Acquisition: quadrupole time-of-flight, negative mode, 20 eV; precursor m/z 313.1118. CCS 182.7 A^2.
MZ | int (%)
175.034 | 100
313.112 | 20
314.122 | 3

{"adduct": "[M-H]-", "neutral_mass": "314.1201", "candidate_formulas": "C13H16F2N4O3 (+0.1 ppm), C18H19ClN2O (+1.5 ppm), C16H18N4OS (-3.4 ppm), C11H13F3N8 (-7.8 ppm), C15H23ClN2OS (-9.2 ppm); 47 CHNOPSFCl formulas within 10 ppm", "formula": "C16H18N4OS", "fragments": "175.034 C9H7N2S-", "rdbe": "10", "smiles": "c1ccccc1-c1cnc(NC(=O)NCCN2CC=CC2)s1"}
